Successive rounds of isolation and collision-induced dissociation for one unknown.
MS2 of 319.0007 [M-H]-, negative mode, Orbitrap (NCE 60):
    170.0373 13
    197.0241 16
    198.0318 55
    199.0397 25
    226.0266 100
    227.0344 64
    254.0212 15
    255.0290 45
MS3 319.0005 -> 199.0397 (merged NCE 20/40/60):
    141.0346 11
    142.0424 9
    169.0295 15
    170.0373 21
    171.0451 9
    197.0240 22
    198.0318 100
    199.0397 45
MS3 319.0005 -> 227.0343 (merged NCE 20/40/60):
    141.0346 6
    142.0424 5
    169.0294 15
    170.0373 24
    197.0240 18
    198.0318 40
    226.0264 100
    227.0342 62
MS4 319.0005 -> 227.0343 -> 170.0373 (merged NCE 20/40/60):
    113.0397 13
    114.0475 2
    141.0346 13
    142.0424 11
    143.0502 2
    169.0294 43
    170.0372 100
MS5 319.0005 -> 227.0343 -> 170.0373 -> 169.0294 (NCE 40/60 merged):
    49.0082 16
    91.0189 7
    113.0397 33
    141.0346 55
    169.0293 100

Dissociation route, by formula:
C15H8ClO6- -(C2HClO2)-> C13H7O4-
Based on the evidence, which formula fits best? C15H9ClO6. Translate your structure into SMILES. O=C1c2cc(CO)cc(O)c2C(=O)c2c1cc(O)c(Cl)c2O.
